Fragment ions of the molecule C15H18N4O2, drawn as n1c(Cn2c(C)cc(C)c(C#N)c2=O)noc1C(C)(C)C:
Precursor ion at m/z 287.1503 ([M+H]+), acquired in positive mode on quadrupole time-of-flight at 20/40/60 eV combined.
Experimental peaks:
strong (>30%): 131.0609 [C8H7N2+] 149.0714 [C8H9N2O+] 287.1505 [C15H19N4O2+]
medium (5-30%): 77.0386 84.0808 104.0497 [C7H6N+] 118.0528 [C7H6N2+] 133.0765 [C8H9N2+] 161.0714 [C9H9N2O+]
weak (<5%): 80.0496 106.0626
